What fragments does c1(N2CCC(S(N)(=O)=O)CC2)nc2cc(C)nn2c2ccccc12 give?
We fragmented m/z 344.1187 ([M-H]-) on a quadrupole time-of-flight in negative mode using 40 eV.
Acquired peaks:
mz,intensity,formula
61.971,139,NOS-
63.963,104,O2S-
78.973,301,HNO2S-
79.981,999,H2NO2S-
197.083,414,C11H9N4-
CCS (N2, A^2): 190.2
